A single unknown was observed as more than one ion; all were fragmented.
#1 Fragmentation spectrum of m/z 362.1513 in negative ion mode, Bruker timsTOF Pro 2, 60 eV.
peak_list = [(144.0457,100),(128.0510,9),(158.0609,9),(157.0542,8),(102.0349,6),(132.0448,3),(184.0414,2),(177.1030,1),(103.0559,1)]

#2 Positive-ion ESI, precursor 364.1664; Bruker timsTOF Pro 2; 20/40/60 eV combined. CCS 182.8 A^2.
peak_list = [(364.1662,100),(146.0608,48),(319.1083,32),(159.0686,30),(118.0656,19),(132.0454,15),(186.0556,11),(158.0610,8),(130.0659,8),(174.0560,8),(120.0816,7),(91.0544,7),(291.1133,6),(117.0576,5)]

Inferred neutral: 363.1586 from 362.1513 as [M-H]-, 363.1591 from 364.1664 as [M+H]+
formula: C21H21N3O3
fragments: from the [M-H]- precursor, 158.0609 C10H8NO-; 157.0542 C10H7NO-; 144.0457 C9H6NO-; 128.0510 C9H6N-; 102.0349 C7H4N-
smiles: CCNC(=O)c1ccc(C)c(NC(=O)Cn2ccc(=O)c3ccccc32)c1
name: N-ethyl-4-methyl-3-[2-(4-oxo-1,4-dihydroquinolin-1-yl)acetamido]benzamide
